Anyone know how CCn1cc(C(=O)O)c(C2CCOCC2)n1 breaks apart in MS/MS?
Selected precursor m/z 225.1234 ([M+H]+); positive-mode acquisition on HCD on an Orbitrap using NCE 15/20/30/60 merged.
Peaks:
#m/z,RelativeIntensity,annotation
79.0539,10,
80.0491,9,C5H6N+
81.0444,5,C4H5N2+
94.0648,5,
106.0648,14,C7H8N+
107.0601,4,C6H7N2+
109.0394,5,C5H5N2O+
109.0758,5,C6H9N2+
118.0523,4,C7H6N2+
132.0679,5,C8H8N2+
133.0758,17,C8H9N2+
151.1229,5,C9H15N2+
161.1072,33,C10H13N2+
163.0866,5,C9H11N2O+
177.1022,8,C10H13N2O+
179.1179,20,C10H15N2O+
181.1335,4,C10H17N2O+
189.1022,14,C11H13N2O+
207.1126,100,C11H15N2O2+
225.1232,63,C11H17N2O3+
